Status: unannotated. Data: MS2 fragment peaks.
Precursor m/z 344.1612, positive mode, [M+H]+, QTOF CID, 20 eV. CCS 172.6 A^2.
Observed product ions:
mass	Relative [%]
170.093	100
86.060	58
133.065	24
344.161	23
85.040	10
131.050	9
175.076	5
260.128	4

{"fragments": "170.093 C7H12N3O2+; 133.065 C9H9O+; 131.050 C9H7O+; 86.060 C4H8NO+; 85.040 C3H5N2O+", "formula": "C18H21N3O4", "rdbe": "10", "groups": "amide, benzene ring, morpholine", "smiles": "Cc1nnc(C2COCCN2C(=O)CC2CCOc3ccccc32)o1"}
